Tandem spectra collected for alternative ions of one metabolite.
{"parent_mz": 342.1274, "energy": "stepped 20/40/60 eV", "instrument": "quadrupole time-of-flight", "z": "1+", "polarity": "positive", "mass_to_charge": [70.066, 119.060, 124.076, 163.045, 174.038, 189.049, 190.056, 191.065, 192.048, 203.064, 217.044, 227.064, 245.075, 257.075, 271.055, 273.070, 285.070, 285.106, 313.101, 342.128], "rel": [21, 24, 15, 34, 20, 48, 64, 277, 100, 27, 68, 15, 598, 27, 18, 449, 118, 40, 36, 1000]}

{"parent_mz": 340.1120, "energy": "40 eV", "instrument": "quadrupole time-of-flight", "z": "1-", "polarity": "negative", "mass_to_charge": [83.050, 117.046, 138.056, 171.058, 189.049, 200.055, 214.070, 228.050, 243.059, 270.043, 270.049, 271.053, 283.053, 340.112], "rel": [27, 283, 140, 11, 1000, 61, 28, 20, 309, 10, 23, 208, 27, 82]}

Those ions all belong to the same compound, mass 341.1201 from 342.1274 as [M+H]+, 341.1193 from 340.1120 as [M-H]-.
Empirical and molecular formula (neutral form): C18H19N3O2S
Key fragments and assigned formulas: from the [M+H]+ precursor, 285.070 C15H13N2O2S+, 273.070 C14H13N2O2S+, 245.075 C13H13N2OS+, 217.044 C11H9N2OS+, 191.065 C10H11N2S+
Any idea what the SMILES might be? Cc1csc(-c2ccc(NC(=O)C3CC(=O)N(C4CC4)C3)cc2)n1
